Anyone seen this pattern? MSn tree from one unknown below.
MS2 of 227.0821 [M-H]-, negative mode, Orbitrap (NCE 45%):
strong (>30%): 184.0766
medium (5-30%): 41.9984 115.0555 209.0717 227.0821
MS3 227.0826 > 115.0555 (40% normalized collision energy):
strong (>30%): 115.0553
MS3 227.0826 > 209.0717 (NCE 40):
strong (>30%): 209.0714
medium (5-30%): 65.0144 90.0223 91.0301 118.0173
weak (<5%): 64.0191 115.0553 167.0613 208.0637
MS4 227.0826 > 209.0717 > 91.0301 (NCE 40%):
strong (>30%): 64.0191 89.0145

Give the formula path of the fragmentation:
C13H11N2O2- -(H2O)-> C13H9N2O- -(C8H6O)-> C5H3N2-
FORMULA	C13H12N2O2
CLASS	Pyridinecarboxylic acids and derivatives
NP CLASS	Alkaloids > Nicotinic acid alkaloids
NAME	Aspernigrin A
SMILES	NC(=O)c1c[nH]c(Cc2ccccc2)cc1=O
